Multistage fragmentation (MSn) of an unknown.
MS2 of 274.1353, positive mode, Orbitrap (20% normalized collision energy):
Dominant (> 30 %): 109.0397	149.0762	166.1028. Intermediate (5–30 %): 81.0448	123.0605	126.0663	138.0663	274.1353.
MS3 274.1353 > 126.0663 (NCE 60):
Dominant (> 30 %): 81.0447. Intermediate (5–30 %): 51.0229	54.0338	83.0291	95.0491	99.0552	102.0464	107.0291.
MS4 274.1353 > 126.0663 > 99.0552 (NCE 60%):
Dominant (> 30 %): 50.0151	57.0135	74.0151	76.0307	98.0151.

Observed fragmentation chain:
C15H17FN3O+ -(C10H9F)-> C5H8N3O+ -(CHN)-> C4H7N2O+
{"adduct": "[M+H]+", "formula": "C15H16FN3O", "smiles": "CC1(c2ccc(F)cc2)CC1NC(=O)Cc1ccn[nH]1"}
